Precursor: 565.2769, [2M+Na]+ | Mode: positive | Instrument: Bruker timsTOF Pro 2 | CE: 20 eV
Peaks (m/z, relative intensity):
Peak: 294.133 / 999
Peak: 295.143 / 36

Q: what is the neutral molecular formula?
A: C14H17N5O
Q: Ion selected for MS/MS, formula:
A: C28H34N10NaO2+
